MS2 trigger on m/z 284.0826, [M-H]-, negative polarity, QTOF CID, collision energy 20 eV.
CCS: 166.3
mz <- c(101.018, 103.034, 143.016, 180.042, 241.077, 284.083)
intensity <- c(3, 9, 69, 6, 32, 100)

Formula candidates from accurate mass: C8H9F2N9O (+0.2 ppm), C10H15N5O3S (+1.1 ppm), C17H16ClNO (-7.6 ppm), C12H13F2N3O3 (-9.2 ppm); 32 CHNOPSFCl formulas within 10 ppm
Which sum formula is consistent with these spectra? C10H15N5O3S
Neutral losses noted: CHNO (isocyanic acid) to 241.077
Give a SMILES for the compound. CCn1c(SC(C)C(=O)N2CCNC2=O)n[nH]c1=O
